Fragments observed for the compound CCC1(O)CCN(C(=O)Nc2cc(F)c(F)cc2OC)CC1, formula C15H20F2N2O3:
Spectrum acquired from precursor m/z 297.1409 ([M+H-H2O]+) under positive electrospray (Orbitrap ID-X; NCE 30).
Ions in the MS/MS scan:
(55.054;153)
(56.049;279)
(67.054;72)
(70.065;709)
(83.085;104)
(84.080;82)
(95.085;217)
(96.080;523)
(110.096;222)
(112.112;999)
(138.091;216)
(171.149;80)
(215.062;163)
(297.140;125)
